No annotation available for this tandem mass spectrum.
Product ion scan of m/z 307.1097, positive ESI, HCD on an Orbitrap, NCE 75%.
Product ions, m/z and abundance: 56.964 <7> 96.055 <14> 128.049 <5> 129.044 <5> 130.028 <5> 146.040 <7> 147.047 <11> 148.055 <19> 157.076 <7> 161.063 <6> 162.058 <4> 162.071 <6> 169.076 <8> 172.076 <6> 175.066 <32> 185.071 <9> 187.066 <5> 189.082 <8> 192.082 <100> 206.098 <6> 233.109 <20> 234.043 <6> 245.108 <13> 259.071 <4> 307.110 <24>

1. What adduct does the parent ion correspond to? [M+H]+
2. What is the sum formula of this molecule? C15H15FN2O4
3. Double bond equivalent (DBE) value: 9
4. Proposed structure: Cn1cc(C(=O)O)c(=O)c2cc(F)c(N3CCOCC3)cc21
